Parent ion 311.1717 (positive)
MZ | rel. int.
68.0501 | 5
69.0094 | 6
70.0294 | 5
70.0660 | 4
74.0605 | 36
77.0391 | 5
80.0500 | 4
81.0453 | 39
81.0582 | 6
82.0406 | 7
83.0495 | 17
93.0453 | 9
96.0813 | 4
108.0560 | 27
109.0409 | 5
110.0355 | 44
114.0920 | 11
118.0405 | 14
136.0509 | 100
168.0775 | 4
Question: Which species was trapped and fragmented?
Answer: [M+H]+
Question: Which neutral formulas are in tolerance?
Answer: C14H22N4O4 (+1.0 ppm), C14H30O3S2 (+2.5 ppm), C13H26O8 (+5.3 ppm), C16H26ClF3 (-10.0 ppm); 25 CHNOPSFCl formulas within 10 ppm
Question: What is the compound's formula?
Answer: C14H22N4O4
Question: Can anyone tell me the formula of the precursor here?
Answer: C14H23N4O4+
Question: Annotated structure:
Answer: O(C)CCn1ccc(NC(=O)N2CCOC3(CCOC3)C2)n1
Question: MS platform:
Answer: Bruker timsTOF Pro 2
Question: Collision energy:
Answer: 60 eV
Question: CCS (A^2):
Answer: 173.2
